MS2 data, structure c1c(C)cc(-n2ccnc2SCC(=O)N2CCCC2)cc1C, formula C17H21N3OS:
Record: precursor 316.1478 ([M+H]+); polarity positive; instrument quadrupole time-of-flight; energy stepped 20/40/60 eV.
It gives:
+++ (> 30 %) at m/z 158.0973 / 245.0753 [C13H13N2OS+].
++ (5–30 %) at m/z 143.0738 / 144.0813 / 145.0892 / 203.0647 [C11H11N2S+] / 217.0804 [C12H13N2S+] / 316.1485 [C17H22N3OS+].
Ion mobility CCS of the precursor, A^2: 180.1
